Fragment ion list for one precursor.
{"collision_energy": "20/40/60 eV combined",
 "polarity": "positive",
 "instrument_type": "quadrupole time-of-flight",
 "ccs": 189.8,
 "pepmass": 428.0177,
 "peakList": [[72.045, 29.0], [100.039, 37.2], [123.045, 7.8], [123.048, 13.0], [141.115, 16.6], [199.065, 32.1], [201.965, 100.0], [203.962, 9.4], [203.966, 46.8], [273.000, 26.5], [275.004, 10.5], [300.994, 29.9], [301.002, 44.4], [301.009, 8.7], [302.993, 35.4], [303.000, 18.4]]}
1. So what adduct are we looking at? [M+H]+
2. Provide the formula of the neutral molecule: C17H16BrClFN3O2
3. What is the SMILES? c1(Br)ccc(NCC(=O)N(C)CC(=O)Nc2ccccc2Cl)c(F)c1
